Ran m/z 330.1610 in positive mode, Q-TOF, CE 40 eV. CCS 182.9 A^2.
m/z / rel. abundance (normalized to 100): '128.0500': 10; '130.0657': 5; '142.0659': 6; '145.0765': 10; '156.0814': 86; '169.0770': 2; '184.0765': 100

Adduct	[M+H]+
Formula	C21H19N3O
Fragments	184.0765 C12H10NO+; 156.0814 C11H10N+; 145.0765 C9H9N2+
Smiles	Cc1[nH]c2ccccc2c1NC(=O)CCc1ccc2ccccc2n1
